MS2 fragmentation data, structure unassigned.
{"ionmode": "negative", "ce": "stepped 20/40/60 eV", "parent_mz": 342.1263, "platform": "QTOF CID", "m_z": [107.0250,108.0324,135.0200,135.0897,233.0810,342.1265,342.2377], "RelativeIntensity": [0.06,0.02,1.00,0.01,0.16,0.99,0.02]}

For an [M-H]- ion, the uncharged species has mass 342.1263 + 1.0073 = 343.1336 Da.
Accurate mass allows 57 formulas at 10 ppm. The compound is C18H18FN3O3 (+1.0 ppm, 11 rings plus double bonds).
Fragment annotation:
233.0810 C11H11N3O3-, loss of C7H6F
135.0200 C6H3N2O2-, loss of C12H14FNO
107.0250 C5H3N2O-, loss of C13H14FNO2
Substructure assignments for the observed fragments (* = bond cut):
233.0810 *n1cc(NC(=O)CN2CCCC2=O)ccc1=O
135.0200 *C(=O)Nc1ccc(=O)n(*)c1
107.0250 *Nc1ccc(=O)n(*)c1
Record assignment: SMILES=Fc1cccc(Cn2cc(NC(=O)CN3CCCC3=O)ccc2=O)c1; formula=C18H18FN3O3
